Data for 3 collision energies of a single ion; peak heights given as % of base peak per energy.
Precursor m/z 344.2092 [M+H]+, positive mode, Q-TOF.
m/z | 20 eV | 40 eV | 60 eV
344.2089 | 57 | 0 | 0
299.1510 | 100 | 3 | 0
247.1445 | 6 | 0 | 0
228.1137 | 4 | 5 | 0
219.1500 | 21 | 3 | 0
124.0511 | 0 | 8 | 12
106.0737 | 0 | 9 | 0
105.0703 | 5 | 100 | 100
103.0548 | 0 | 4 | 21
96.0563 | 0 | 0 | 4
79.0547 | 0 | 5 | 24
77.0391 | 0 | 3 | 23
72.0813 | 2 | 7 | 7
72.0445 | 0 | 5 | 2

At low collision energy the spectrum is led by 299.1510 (C16H19N4O2+); at high energy, 105.0703 (C8H9+) takes over.
Annotate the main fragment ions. 299.1510 C16H19N4O2+, 219.1500 C13H19N2O+, 124.0511 C5H6N3O+, 105.0703 C8H9+, 103.0548 C8H7+, 79.0547 C6H7+, 77.0391 C6H5+
From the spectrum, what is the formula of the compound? C18H25N5O2
What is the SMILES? N(C)(C)CCN(CCc1ccccc1)C(=O)C(=O)Nc1ccn(C)n1
What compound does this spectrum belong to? N'-[2-(dimethylamino)ethyl]-N-(1-methyl-1H-pyrazol-3-yl)-N'-(2-phenylethyl)ethanediamide
